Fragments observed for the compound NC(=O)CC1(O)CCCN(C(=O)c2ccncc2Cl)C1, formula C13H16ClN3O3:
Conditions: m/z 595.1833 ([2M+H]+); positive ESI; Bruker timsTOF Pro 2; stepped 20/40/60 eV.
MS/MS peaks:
mz 139.991 intens 16 C6H3ClNO+,
mz 235.063 intens 34 C12H12ClN2O+,
mz 263.058 intens 44 C13H12ClN2O2+,
mz 280.085 intens 35 C13H15ClN3O2+,
mz 298.096 intens 100 C13H17ClN3O3+
